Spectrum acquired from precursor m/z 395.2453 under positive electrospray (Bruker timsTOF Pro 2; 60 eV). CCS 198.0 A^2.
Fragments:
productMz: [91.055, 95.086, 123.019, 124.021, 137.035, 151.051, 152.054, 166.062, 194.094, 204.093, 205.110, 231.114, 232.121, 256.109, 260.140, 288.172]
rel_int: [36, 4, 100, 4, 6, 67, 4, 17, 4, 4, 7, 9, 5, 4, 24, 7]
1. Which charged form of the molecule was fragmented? [M+H]+
2. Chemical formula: C23H30N4O2
3. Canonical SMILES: O=C(c1cnn2c1OCCC2)N1CCN(Cc2ccccc2)C2(CCCCC2)C1
4. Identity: 1-benzyl-4-{5H,6H,7H-pyrazolo[3,2-b][1,3]oxazine-3-carbonyl}-1,4-diazaspiro[5.5]undecane
